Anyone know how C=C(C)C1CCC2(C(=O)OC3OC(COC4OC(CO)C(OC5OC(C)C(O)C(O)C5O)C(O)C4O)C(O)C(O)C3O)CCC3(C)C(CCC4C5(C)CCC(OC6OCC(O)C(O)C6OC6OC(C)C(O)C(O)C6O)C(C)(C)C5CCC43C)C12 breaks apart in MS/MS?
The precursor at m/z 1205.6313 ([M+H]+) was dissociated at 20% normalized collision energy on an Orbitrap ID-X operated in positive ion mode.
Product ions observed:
85.0284:67[C4H5O2+] 111.0440:49[C6H7O2+] 129.0547:100[C6H9O3+] 147.0652:63[C6H11O4+] 239.0917:46 273.0975:54[C12H17O7+] 275.1136:30[C12H19O7+] 279.1082:56[C11H19O8+] 293.1247:87[C12H21O8+] 309.1184:45[C12H21O9+] 439.3560:28
